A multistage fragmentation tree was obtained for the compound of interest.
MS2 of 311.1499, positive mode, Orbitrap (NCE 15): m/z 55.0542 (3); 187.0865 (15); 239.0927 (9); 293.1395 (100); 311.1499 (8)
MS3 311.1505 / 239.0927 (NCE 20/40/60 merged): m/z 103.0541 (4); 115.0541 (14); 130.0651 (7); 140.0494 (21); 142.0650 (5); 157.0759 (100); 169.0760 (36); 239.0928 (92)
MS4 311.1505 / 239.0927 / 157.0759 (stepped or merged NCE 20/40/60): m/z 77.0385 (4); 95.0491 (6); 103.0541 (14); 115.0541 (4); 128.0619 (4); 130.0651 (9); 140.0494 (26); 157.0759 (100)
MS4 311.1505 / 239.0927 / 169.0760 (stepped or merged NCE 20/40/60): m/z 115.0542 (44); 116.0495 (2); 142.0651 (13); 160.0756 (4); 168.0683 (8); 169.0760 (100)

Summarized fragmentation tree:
C17H19N4O2+, minus C4H8O gives C13H11N4O+, minus C3H2N2O gives C10H9N2+
C17H19N4O2+, minus C4H8O gives C13H11N4O+, minus C2H2N2O gives C11H9N2+
1. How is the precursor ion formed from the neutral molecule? [M+H]+
2. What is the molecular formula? C17H18N4O2
3. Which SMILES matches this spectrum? OC(c1ccccc1)c1cnn(Cc2nc(CC3CC3)no2)c1
